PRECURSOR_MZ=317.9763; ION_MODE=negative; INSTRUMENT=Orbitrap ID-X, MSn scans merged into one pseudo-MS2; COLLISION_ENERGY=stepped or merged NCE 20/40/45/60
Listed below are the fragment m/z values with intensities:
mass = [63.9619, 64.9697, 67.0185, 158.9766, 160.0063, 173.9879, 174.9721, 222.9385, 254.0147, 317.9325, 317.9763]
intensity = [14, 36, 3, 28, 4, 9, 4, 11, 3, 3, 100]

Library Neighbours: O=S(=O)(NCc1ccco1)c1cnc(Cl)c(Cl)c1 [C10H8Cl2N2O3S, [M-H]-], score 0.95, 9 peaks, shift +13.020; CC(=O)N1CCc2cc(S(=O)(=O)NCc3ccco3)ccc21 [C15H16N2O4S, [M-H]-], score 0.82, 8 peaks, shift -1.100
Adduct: [M-H]-
Neutral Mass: 318.9837
Candidate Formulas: C12H11Cl2NO3S (-0.3 ppm), C9H6ClN3O8 (-2.4 ppm), C13H4Cl2FN5 (+2.5 ppm), C9H12Cl2FNO4S (-3.9 ppm), C10H9NO7S2 (+4.8 ppm); 36 CHNOPSFCl formulas within 5 ppm
Formula: C12H11Cl2NO3S
Fragments: 158.9766 C7H5Cl2-; 64.9697 HO2S-; 63.9619 O2S-
Smiles: Cc1cc(Cl)c(Cl)cc1S(=O)(=O)NCc1ccco1
